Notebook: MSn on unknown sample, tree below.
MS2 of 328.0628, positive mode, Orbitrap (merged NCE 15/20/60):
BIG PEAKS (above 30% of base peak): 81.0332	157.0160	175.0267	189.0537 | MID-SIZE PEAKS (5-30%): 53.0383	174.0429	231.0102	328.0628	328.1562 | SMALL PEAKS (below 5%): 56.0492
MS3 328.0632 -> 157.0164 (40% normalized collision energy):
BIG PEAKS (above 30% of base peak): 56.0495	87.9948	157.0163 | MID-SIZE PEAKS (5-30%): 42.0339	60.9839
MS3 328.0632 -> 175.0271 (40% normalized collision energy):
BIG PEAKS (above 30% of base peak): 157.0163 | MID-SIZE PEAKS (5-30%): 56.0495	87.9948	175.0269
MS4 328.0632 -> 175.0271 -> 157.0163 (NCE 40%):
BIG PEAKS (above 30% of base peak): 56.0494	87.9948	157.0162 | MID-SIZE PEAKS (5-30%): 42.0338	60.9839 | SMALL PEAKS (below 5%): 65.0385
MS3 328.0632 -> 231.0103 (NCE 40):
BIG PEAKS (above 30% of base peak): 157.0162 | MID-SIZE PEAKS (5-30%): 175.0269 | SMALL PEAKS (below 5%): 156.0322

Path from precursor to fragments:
C12H15ClN5O2S+ -(C6H9N3OS)-> C6H6ClN2O+
C12H15ClN5O2S+ -(C5H7NO)-> C7H8ClN4OS+
adduct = [M+H]+
formula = C12H14ClN5O2S
smiles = Cc1c(Cl)c(C(=O)NNC(=S)NCc2ccco2)nn1C
